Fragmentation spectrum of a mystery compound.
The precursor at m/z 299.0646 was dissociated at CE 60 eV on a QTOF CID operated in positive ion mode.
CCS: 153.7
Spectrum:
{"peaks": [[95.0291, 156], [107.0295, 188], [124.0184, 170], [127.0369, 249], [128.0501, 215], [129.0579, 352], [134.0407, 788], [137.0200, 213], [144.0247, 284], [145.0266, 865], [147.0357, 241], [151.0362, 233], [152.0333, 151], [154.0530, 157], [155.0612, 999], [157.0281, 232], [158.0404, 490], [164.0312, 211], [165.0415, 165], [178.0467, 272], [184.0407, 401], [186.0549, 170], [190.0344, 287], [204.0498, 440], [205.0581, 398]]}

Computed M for [M+H]+: 299.0646 - 1.0073 = 298.0573
Exam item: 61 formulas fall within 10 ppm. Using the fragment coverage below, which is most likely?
C13H9F3N2O3 +2.7 ppm, 100%
C11H6N8O3 +3.5 ppm, 96%
C13H12F2N2O2S -4.8 ppm, 100%
C7H10F3N6O2P +6.1 ppm, 100%
Parsimony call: C13H9F3N2O3 (+2.7 ppm, RDBE 9) beats C13H12F2N2O2S, which covers the fragments equally but needs more heteroatom kinds.
Explaining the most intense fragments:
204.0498 C11H6F2N2+, loss of C2H4FO3
154.0530 C10H6N2+, loss of C3H4F3O3
145.0266 C7H4F3+, loss of C6H6N2O3
107.0295 C7H4F+, loss of C6H6F2N2O3
Substructure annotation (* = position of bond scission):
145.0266 *c1ccccc1C(F)(F)F
Annotation: FC(F)(F)c1ccccc1-n1nc(C(=O)O)c(=O)cc1C, C13H9F3N2O3
